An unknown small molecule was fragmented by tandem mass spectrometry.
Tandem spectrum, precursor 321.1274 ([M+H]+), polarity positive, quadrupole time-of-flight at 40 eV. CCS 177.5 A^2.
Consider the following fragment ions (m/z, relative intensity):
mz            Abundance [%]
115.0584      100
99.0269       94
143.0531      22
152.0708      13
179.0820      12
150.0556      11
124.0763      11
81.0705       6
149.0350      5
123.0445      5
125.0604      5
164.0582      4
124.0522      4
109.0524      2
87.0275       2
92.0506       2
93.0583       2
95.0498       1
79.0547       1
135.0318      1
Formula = C16H20N2O3S
Smiles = COc1ccc(-c2noc(CC3CCSCC3)n2)c(OC)c1
